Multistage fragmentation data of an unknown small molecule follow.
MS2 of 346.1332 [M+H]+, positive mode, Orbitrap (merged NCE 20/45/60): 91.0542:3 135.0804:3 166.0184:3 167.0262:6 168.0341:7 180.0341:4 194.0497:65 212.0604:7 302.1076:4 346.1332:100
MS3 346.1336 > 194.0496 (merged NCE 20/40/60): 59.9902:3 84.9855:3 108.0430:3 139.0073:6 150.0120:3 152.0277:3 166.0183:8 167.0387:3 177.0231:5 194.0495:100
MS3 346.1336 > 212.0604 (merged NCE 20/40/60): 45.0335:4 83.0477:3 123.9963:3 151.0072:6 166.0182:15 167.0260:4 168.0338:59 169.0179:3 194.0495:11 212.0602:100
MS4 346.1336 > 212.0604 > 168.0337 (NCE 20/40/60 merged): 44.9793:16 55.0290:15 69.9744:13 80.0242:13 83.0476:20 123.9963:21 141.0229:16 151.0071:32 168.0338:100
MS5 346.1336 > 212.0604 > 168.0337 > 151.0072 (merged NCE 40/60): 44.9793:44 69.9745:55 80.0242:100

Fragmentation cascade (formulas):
C16H20N5O2S+ -(C9H12O2)-> C7H8N5S+
C16H20N5O2S+ -(C9H10O)-> C7H10N5OS+ -(C2H4O)-> C5H6N5S+ -(H3N)-> C5H3N4S+
formula: C16H19N5O2S
smiles: Cc1ccc(OCCn2c(SCCO)nc3c(N)ncnc32)cc1
